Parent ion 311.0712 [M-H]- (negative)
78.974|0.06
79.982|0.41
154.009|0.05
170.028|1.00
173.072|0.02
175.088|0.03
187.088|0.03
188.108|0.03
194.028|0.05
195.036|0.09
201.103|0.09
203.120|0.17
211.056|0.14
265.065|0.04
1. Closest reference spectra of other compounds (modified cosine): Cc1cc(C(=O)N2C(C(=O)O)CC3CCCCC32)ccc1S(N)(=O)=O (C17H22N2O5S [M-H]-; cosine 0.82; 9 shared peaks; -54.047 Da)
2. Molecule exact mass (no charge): 312.0780
3. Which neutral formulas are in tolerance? C19H14F2S (+0.2 ppm), C13H16N2O5S (+1.6 ppm), C10H14F6O4 (-3.7 ppm), C12H21ClO5S (-4.3 ppm); 68 CHNOPSFCl formulas within 10 ppm
4. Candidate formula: C13H16N2O5S
5. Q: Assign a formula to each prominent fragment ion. 265.065 C12H13N2O3S-; 211.056 C9H11N2O2S-; 194.028 C9H8NO2S-; 188.108 C12H14NO-; 170.028 C7H8NO2S-; 154.009 C7H6O2S-; 79.982 H2NO2S-; 78.974 HNO2S-
6. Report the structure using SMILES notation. Cc1cc(C(=O)N2CCCC2C(=O)O)ccc1S(N)(=O)=O
7. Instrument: Bruker timsTOF Pro 2
8. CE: 40 eV
9. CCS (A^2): 163.0
